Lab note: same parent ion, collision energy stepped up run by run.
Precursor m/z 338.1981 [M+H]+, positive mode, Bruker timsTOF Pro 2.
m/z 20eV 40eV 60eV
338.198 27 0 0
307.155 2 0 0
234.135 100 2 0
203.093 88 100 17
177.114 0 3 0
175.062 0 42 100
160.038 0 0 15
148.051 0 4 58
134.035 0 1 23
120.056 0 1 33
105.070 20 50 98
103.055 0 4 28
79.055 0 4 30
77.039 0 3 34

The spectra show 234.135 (C11H16N5O+) as the strongest signal at low energy, with 175.062 (C8H7N4O+) taking its place at high energy.
1. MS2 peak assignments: 234.135 C11H16N5O+, 203.093 C10H11N4O+, 175.062 C8H7N4O+, 148.051 C7H6N3O+, 120.056 C6H6N3+, 105.070 C8H9+, 103.055 C8H7+, 79.055 C6H7+
2. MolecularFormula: C19H23N5O
3. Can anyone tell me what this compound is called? 1-ethyl-N,1'-dimethyl-N-(1-phenylethyl)-1H,1'H-[3,4'-bipyrazole]-4-carboxamide
4. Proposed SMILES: CCn1cc(C(=O)N(C)C(C)c2ccccc2)c(-c2cnn(C)c2)n1
